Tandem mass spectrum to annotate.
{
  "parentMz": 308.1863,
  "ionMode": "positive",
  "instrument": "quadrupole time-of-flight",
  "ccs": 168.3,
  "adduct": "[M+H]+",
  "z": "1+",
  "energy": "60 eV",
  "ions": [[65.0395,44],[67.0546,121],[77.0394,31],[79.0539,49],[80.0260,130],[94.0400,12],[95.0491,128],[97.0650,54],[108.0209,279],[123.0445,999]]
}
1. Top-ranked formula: C17H25NO4
2. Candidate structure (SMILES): CCc1occc1C(=O)N1CC(C)(C)OC2(CCCOC2)C1
